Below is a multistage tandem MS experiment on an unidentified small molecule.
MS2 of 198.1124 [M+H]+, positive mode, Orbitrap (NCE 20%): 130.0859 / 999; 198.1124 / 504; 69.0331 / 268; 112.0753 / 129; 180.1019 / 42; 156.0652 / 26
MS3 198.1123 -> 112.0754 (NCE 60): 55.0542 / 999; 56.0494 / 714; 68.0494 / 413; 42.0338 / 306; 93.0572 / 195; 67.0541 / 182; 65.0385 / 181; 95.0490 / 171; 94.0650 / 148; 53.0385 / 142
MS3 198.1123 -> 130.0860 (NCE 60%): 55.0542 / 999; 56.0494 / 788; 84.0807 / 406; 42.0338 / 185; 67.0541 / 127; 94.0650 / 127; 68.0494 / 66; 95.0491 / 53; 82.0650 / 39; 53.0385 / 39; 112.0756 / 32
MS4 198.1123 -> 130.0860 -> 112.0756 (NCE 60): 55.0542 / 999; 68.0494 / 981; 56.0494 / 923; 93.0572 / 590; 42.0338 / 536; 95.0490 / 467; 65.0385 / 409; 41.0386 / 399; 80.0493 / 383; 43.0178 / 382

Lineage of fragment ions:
C10H16NO3+ -(C4H6O2)-> C6H10NO+
C10H16NO3+ -(C4H4O)-> C6H12NO2+ -(H2O)-> C6H10NO+
1. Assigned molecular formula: C10H15NO3
2. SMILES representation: O=C(O)C1CCN(C(=O)C2CC2)CC1
